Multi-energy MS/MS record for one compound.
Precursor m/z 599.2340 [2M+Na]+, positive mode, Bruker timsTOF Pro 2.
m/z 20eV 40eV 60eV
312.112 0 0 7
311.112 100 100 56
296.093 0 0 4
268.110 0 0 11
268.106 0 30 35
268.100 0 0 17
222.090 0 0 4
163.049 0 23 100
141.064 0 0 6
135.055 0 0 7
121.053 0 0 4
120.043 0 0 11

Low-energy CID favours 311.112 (C14H16N4NaO3+), whereas high-energy CID favours 163.049 (C8H7N2O2+).
Molecular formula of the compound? C14H16N4O3. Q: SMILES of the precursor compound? C1CN(C)C(=O)C1Nc1nc(-c2cccc(OC)c2)no1.
